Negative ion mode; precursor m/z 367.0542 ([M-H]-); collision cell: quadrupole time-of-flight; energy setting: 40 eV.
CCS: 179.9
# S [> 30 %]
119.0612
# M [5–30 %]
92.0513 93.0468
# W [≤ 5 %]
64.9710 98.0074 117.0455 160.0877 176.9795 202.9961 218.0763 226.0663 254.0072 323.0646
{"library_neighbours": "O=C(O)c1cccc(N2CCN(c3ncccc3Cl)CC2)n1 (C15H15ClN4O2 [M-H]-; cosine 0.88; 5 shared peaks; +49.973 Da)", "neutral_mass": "368.0613", "candidate_formulas": "C10H13FN4O10 (-0.3 ppm), C14H16N4O4S2 (+0.5 ppm), C7H13F5N8S2 (-2.7 ppm), C12H15F2N2O7P (+8.1 ppm); 174 CHNOPSFCl formulas within 10 ppm", "formula": "C14H16N4O4S2", "fragments": "226.0663 C9H12N3O2S-, 119.0612 C7H7N2-, 117.0455 C7H5N2-, 98.0074 C4H4NS-, 93.0468 C5H5N2-", "rdbe": "9", "groups": "carboxylic acid, sulfonamide, pyridine, piperazine, thiazole", "smiles": "Cc1nc(S(=O)(=O)N2CCN(c3ncccc3C(=O)O)CC2)cs1"}
